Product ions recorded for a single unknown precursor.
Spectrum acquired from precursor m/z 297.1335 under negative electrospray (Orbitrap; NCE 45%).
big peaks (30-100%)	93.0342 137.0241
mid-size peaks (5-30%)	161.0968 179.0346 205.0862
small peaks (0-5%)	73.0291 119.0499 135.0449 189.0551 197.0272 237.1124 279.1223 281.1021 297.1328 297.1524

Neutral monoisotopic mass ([M-H]-): 297.1335 + 1.0073 = 298.1408 Da
Got 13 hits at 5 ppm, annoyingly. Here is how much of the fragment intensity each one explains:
C16H23FO2S +1.7 ppm, 66%
C9H15FN10O -2.2 ppm, 63%
C15H22O6 -2.9 ppm, 97%
Note: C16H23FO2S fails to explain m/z 137.0241, but C15H22O6 accounts for it as C7H5O3-.
C15H22O6 is favoured by the fragmentation data (-2.9 ppm; RDBE 5).
Annotated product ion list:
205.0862 C12H13O3-, loss of C3H8O3
179.0346 C9H7O4-, loss of C6H14O2
161.0968 C11H13O-, loss of C4H8O5
137.0241 C7H5O3-, loss of C8H16O3
93.0342 C6H5O-, loss of C9H16O5
Bond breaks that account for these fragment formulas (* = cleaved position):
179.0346 *C(C)(O)c1ccc(C(=O)O)cc1O
137.0241 *c1ccc(C(=O)O)cc1O
93.0342 *c1ccc(*)c(O)c1
Compound: 3-hydroxy-4-(2,6,7-trihydroxy-6-methylheptan-2-yl)benzoic acid. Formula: C15H22O6. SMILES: CC(O)(CO)CCCC(C)(O)c1ccc(C(=O)O)cc1O.
State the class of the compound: Lipids and lipid-like molecules > Prenol lipids > Sesquiterpenoids
